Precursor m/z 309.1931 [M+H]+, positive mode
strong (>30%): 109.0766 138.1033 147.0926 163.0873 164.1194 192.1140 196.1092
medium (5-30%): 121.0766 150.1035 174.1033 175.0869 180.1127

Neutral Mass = 308.1848
Candidate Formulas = C15H24N4O3 (+3.2 ppm), C15H24F4N2 (-5.6 ppm), C10H22F2N8O (-8.6 ppm); 15 CHNOPSFCl formulas within 10 ppm
Formula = C15H24N4O3
Precursor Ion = C15H25N4O3+
Smiles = Cc1c(C2CN(C(=O)COC(C)C)CC2C(N)=O)cnn1C
Instrument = Bruker timsTOF Pro 2
Collision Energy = 40 eV
Ccs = 177.3
